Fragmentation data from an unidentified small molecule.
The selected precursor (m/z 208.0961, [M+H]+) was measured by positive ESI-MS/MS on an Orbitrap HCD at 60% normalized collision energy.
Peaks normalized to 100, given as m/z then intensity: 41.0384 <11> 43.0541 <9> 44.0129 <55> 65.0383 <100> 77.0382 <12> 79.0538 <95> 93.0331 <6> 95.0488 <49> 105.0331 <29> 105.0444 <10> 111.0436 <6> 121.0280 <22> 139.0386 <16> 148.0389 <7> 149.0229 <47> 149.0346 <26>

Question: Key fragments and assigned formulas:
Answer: 149.0229 C8H5O3+; 121.0280 C7H5O2+; 105.0331 C7H5O+; 95.0488 C6H7O+; 79.0538 C6H7+; 77.0382 C6H5+; 44.0129 CH2NO+; 41.0384 C3H5+
Question: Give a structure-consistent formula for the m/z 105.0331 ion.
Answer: C7H5O+
Question: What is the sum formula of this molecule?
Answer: C11H13NO3
Question: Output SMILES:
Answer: CC(C)NC(=O)c1ccc(C(=O)O)cc1
Question: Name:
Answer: N-Isopropylterephthalamic acid
